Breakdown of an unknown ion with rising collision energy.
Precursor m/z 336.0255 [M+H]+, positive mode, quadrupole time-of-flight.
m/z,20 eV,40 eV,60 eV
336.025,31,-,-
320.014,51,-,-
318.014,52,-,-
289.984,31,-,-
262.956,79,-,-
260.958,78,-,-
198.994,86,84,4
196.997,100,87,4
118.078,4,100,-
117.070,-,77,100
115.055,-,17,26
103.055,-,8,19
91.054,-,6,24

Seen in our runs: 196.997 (C9H10Br+) tops the low-energy scan, 117.070 (C9H9+) tops the high-energy scan.
{"formula": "C12H18BrNO3S", "smiles": "Cc1c(Br)c(C)cc(C)c1S(=O)(=O)NCCCO"}
